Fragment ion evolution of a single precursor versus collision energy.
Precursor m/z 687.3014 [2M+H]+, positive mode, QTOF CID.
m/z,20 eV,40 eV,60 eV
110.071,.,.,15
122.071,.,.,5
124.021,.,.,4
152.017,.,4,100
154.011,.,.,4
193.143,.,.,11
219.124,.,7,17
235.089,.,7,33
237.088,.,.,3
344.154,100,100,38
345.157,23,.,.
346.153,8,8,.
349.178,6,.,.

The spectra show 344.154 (C17H22N5OS+) as the strongest signal at low energy, with 152.017 (C7H6NOS+) taking its place at high energy.
- Fragment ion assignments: 344.154 C17H22N5OS+, 235.089 C12H15N2OS+, 219.124 C11H15N4O+, 193.143 C10H17N4+, 152.017 C7H6NOS+, 110.071 C5H8N3+
- Based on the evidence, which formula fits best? C17H21N5OS
- Name: N-[1-(2-cyclopropyl-1,3-thiazole-5-carbonyl)piperidin-4-yl]-N-methylpyridazin-3-amine
- Report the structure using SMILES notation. CN(c1cccnn1)C1CCN(C(=O)c2cnc(C3CC3)s2)CC1
